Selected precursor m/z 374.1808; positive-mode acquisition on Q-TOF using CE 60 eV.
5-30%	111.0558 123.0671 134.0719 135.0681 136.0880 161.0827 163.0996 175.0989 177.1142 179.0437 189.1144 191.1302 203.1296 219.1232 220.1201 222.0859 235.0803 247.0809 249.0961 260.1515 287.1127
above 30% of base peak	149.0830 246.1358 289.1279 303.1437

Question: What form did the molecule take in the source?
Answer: [M+H]+
Question: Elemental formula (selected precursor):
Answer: C16H23F3N5O2+
Question: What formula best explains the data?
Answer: C16H22F3N5O2
Question: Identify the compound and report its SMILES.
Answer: CN1CCN(c2cc(N3CC(C(F)(F)F)OC(C)(C)C3)ncn2)CC1=O
